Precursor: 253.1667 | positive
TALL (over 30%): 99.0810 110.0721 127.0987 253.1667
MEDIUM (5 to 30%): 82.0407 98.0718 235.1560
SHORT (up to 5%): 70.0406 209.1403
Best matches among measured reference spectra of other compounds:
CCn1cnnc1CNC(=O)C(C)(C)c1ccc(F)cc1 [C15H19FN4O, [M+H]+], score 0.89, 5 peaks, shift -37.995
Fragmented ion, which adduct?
[M+H]+
Formula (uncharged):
C12H20N4O2
Formula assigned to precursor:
C12H21N4O2+
What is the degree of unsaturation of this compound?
5
Q: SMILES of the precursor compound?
CCn1ncnc1CNC(=O)C1CCCOC1C
Title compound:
N-[(1-ethyl-1H-1,2,4-triazol-5-yl)methyl]-2-methyloxane-3-carboxamide
Which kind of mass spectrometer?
Bruker timsTOF Pro 2
Collision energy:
20/40/60 eV combined
CCS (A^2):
158.0
